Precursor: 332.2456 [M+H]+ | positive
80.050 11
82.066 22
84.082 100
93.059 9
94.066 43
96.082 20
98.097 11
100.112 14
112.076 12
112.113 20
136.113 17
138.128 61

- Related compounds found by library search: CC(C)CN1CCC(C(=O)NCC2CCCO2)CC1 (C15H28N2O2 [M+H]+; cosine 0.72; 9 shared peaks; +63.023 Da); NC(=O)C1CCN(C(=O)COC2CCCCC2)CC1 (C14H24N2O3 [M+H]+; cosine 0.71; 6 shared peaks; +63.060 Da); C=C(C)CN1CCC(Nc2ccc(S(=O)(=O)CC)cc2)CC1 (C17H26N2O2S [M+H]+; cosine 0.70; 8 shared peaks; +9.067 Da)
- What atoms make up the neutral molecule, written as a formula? C18H29N5O
- Determine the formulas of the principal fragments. 138.128 C9H16N+; 94.066 C6H8N+; 84.082 C5H10N+
- How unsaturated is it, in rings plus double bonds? 7
- What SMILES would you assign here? O=C(Cn1cc(C2CC2)nn1)N1CCCC(N2CCCCCC2)C1
- Which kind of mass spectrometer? Bruker timsTOF Pro 2
- Energy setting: 60 eV
